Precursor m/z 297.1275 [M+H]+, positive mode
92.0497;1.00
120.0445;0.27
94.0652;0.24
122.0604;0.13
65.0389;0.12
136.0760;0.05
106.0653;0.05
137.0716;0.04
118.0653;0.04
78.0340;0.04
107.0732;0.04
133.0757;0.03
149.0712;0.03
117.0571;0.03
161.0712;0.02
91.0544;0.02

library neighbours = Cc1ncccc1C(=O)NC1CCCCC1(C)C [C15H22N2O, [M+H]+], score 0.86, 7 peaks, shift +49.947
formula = C14H20N2O3S
fragments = 122.0604 C7H8NO+; 120.0445 C7H6NO+; 94.0652 C6H8N+; 92.0497 C6H6N+; 65.0389 C5H5+
smiles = c1(C(=O)N(CCC)C2CCS(=O)(=O)C2)ccc(C)nc1
name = N-(1,1-dioxo-1lambda6-thiolan-3-yl)-6-methyl-N-propylpyridine-3-carboxamide
instrument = Bruker timsTOF Pro 2
collision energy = 60 eV
ccs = 170.1
